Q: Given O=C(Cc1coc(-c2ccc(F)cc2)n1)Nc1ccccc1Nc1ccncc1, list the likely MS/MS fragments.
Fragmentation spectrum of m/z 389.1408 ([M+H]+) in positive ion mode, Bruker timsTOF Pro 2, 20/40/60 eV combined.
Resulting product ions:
389.1429:999[C22H18FN4O2+] 186.1034:458 212.0827:237 121.0453:125 204.0461:99[C11H7FNO2+] 123.0249:67 371.1313:65[C22H16FN4O+] 184.0875:59
CCS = 195.1
